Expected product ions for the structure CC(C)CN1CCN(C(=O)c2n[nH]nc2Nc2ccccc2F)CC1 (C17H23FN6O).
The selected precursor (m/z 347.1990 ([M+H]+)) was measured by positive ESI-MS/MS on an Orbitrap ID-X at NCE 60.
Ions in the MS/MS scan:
strong (>30%): 57.070 [C4H9+] 149.051 150.035 177.046 205.052 [C9H6FN4O+] 248.094 [C11H11FN5O+]
medium (5-30%): 44.049 [C2H6N+] 56.049 [C3H6N+] 70.065 [C4H8N+] 72.044 [C3H6NO+] 87.092 [C4H11N2+] 100.112 [C6H14N+] 112.112 [C7H14N+] 122.040 124.056 129.045 143.154 [C8H19N2+] 162.035 179.062 180.046
